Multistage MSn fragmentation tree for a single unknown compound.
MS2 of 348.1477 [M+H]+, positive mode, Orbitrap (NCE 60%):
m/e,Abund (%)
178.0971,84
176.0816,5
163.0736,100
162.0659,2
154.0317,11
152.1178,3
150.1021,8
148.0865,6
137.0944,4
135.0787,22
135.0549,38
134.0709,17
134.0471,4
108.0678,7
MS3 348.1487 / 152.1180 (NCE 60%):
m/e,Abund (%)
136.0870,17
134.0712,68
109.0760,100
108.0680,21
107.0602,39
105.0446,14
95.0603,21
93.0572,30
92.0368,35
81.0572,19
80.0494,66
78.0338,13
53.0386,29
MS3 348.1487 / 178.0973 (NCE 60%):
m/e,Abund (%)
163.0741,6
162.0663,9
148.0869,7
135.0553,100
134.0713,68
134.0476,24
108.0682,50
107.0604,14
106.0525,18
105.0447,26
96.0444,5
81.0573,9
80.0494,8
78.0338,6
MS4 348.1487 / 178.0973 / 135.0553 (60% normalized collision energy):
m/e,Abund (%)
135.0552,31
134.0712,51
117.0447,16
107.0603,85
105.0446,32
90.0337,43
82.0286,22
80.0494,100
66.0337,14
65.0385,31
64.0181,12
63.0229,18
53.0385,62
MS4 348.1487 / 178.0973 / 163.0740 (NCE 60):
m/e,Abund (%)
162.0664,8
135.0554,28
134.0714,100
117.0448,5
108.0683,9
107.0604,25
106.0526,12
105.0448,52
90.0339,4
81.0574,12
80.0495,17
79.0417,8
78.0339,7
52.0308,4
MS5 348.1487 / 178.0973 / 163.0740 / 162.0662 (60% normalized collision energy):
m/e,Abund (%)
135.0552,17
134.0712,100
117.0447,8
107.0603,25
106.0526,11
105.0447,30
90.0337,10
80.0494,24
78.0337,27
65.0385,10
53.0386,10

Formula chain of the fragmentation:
C16H22N5O2S+, minus C8H8N2O2S gives C8H14N3+
C16H22N5O2S+, minus C7H10N2OS gives C9H12N3O+, minus C2H5N gives C7H7N2O+
C16H22N5O2S+, minus C7H10N2OS gives C9H12N3O+, minus CH3 gives C8H9N3O+, minus H gives C8H8N3O+
Provide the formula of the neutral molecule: C16H21N5O2S
Tentative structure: Cc1ccc(NC(=O)NCc2nc3c(s2)COCC3)c(N(C)C)n1
